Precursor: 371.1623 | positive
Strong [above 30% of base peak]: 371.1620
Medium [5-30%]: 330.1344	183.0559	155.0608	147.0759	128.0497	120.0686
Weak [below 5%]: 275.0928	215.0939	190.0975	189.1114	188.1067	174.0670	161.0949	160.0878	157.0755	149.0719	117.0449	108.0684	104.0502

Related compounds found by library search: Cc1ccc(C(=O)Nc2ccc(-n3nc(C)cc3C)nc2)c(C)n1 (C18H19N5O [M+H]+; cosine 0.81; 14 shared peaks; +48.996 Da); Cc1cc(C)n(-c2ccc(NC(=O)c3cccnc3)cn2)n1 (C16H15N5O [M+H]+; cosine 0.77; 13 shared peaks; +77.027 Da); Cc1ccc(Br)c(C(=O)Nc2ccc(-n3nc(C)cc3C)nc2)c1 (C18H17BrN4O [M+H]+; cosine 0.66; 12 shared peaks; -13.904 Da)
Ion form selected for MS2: [M+H]+
Molecular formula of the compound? C21H18N6O
Putative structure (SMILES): Cc1cc(C)n(-c2ccc(NC(=O)c3cnc(-c4ccccc4)nc3)cn2)n1
Which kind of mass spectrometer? Bruker timsTOF Pro 2
CE: 20/40/60 eV combined
Collision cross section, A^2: 201.8
